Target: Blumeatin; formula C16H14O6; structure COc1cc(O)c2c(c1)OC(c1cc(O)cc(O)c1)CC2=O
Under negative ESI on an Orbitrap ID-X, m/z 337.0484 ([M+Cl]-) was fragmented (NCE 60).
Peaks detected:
135.0448 100 C8H7O2-
165.0189 9 C8H5O4-
65.0028 8
97.0291 7 C5H5O2-
121.0291 3 C7H5O2-
149.9954 3 C7H2O4-
89.0028 3 C6HO-
117.0343 3 C8H5O-
109.0290 2 C6H5O2-
134.0372 2 C8H6O2-
